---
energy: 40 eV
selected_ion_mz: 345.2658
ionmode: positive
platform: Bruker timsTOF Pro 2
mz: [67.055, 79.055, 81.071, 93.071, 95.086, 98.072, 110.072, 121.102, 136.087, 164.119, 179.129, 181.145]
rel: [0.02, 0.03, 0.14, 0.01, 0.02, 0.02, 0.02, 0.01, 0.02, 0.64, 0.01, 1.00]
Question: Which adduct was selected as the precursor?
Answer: [M+H]+
Question: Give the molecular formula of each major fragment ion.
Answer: 181.145 C9H17N4+, 164.119 C9H14N3+, 81.071 C6H9+, 79.055 C6H7+
Question: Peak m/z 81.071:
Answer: C6H9+
Question: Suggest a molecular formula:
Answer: C20H32N4O
Question: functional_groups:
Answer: amide; piperidine
Question: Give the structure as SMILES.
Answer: Cn1cnnc1CC1CCN(C(=O)CC(C2CCC2)C2CCC2)CC1
